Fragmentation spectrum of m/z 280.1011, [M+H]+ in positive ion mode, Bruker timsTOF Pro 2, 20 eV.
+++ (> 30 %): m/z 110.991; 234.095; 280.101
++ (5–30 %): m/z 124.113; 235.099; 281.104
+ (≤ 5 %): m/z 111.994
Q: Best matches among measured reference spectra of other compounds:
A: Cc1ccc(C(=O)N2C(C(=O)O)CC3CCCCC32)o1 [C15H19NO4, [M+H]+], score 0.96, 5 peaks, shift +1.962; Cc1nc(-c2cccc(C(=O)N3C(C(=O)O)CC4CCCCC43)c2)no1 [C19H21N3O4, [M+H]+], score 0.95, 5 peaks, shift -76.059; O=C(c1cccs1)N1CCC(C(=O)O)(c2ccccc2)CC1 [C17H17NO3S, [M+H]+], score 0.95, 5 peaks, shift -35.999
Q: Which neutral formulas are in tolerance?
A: C12H11F2N5O (+2.4 ppm), C14H17NO3S (+3.3 ppm), C8H17ClF3N3O2 (-8.3 ppm); 24 CHNOPSFCl formulas within 10 ppm
Q: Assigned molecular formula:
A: C14H17NO3S
Q: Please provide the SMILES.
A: O=C(c1ccsc1)N1CC2CCCCC2(C(=O)O)C1
Q: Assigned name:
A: rac-(3aR,7aR)-2-(thiophene-3-carbonyl)-octahydro-1H-isoindole-3a-carboxylic acid
